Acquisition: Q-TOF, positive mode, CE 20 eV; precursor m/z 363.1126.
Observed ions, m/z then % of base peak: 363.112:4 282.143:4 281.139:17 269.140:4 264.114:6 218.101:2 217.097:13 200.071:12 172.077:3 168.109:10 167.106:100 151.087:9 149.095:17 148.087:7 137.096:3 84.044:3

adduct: [M+H]+
formula: C16H18N4O4S
fragments: 151.087 C8H11N2O+; 148.087 C8H10N3+
smiles: c12ccccc1onc2CS(=O)(=O)NC1CCOC1c1cnn(C)c1
name: 1-(1,2-benzoxazol-3-yl)-N-[(2R,3S)-2-(1-methyl-1H-pyrazol-4-yl)oxolan-3-yl]methanesulfonamide
